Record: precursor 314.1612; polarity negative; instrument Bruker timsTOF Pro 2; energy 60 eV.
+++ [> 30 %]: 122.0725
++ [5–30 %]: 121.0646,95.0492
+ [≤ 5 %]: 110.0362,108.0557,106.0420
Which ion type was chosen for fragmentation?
[M-H]-
Monoisotopic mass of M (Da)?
315.1695
What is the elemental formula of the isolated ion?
C16H20N5O2-
Key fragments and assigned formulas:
122.0725 C6H8N3-, 108.0557 C5H6N3-
Which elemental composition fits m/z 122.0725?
C6H8N3-
Determine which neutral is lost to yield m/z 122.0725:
C10H12N2O2
What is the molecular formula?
C16H21N5O2
Equivalents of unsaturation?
9
Contained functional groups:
amide
Identity:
1-cyclopropyl-N-{[(2R,5S)-5-(3-methyl-1H-1,2,4-triazol-5-yl)oxolan-2-yl]methyl}-1H-pyrrole-2-carboxamide
Which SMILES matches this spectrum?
Cc1n[nH]c(C2CCC(CNC(=O)c3cccn3C3CC3)O2)n1
